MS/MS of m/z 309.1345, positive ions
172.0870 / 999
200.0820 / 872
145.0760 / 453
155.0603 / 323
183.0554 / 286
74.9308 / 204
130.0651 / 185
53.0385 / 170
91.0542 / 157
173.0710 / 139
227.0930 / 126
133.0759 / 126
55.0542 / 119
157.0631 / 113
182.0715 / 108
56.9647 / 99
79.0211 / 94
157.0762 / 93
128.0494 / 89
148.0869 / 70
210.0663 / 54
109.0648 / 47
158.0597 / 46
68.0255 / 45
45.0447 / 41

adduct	[M+H]+
formula	C17H16N4O2
fragments	227.0930 C12H11N4O+; 210.0663 C12H8N3O+; 91.0542 C7H7+; 55.0542 C4H7+; 53.0385 C4H5+
rdbe	12
groups	methoxy, benzene ring, pyrazole, pyrimidine, alkyne
smiles	COCC#CCn1cnc2c(cnn2-c2ccc(C)cc2)c1=O
instrument	Orbitrap ID-X
collision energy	NCE 60
